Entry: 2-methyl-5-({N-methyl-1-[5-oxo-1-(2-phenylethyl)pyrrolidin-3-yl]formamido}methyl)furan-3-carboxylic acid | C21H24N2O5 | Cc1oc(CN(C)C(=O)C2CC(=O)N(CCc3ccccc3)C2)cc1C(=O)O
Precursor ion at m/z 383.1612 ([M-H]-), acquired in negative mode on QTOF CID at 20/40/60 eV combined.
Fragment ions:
(112.040,9%) (C5H6NO2-)
(124.077,25%) (C7H10NO-)
(166.038,12%)
(181.062,16%)
(270.101,42%) (C15H14N2O3-)
(285.124,69%)
(339.171,100%) (C20H23N2O3-)
(383.160,76%) (C21H23N2O5-)
